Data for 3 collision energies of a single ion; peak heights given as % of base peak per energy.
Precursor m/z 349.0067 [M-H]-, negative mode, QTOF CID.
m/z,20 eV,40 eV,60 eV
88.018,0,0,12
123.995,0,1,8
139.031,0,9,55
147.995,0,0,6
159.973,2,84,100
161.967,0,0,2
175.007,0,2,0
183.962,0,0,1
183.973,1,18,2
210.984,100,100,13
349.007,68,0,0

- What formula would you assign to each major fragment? 139.031 C9H3N2-
- Molecular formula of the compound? C15H9Cl2FN4O
- Structure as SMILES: O=C(Nc1ccc(F)nc1)c1ccn(-c2ccc(Cl)c(Cl)c2)n1
